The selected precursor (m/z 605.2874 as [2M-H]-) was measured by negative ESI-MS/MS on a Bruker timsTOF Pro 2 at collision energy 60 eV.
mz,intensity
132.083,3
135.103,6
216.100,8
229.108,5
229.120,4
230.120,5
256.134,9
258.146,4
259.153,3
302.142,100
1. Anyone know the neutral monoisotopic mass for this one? 303.1471
2. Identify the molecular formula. C17H21NO4
3. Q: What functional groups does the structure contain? carboxylic acid; amide; benzene ring
4. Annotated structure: CC(Cc1ccc(NC(=O)C2CC3CCC2O3)cc1)C(=O)O
